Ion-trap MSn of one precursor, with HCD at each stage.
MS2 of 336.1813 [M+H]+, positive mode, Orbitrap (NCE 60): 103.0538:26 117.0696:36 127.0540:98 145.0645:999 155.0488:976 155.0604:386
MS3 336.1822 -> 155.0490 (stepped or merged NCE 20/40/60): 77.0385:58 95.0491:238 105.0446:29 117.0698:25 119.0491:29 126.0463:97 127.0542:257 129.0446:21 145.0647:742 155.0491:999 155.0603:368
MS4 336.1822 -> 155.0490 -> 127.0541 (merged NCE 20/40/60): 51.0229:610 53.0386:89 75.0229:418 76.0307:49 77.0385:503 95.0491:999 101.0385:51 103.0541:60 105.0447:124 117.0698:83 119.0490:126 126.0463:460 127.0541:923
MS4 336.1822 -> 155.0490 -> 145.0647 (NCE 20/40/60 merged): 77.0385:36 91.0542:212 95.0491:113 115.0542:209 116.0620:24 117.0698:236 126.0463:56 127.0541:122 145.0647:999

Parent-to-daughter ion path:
C19H22N5O+ -(C8H15N5)-> C11H7O+ -(CO)-> C10H7+
Formula: C19H21N5O
Smiles: Cc1nnc(N2CCN(C(=O)c3cccc4ccccc34)CC2)n1C
